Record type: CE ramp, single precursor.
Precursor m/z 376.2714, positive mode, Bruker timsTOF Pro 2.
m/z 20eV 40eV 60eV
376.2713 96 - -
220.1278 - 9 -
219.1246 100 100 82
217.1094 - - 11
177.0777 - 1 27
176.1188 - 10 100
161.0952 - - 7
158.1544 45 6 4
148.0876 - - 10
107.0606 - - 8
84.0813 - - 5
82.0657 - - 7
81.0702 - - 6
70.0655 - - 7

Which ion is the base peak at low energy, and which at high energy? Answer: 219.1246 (C11H15N4O+) and 176.1188 (C10H14N3+), respectively.
Anyone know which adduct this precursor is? [M+H]+. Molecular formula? C20H33N5O2. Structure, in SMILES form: Cc1cc(CNC(=O)N2CCCC(CO)(C(C)C)C2)nc(N2CCCC2)n1.
